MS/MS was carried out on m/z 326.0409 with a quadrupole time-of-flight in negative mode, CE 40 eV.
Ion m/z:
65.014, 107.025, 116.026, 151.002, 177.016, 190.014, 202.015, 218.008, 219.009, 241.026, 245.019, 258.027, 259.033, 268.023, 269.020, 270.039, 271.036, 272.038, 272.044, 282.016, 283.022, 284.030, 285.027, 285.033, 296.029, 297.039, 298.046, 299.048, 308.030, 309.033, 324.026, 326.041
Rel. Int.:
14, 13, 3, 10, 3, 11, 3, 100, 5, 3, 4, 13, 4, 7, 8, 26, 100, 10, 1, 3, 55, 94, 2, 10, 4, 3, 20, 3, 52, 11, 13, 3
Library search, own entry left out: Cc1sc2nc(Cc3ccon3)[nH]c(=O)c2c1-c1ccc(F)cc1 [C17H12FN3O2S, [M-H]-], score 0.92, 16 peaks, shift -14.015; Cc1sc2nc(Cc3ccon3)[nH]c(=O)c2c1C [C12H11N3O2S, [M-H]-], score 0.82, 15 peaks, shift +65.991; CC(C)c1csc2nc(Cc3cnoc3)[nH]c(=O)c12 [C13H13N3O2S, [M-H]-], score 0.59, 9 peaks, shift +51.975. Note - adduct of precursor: [M-H]-. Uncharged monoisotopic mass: 327.0478. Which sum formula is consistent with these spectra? C16H10FN3O2S. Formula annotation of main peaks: 308.030 C16H7FN3OS-; 298.046 C15H9FN3OS-; 258.027 C13H7FN2OS-; 245.019 C12H6FN2OS-. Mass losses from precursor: H2O (water) to 308.030, CO (carbon monoxide) to 298.046. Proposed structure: O=c1[nH]c(Cc2ccon2)nc2scc(-c3ccc(F)cc3)c12.
